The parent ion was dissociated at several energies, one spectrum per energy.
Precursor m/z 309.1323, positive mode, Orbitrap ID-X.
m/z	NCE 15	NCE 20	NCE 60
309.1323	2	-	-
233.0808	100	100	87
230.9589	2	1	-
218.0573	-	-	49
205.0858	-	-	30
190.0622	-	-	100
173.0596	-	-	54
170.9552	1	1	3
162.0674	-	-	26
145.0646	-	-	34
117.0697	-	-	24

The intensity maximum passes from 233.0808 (C13H13O4+) at low energy to 190.0622 (C11H10O3+) at high energy.
Adduct	[M+H]+
Formula	C16H20O6
Smiles	COCCOCCc1c(C)c2cc(OC)c(O)cc2oc1=O
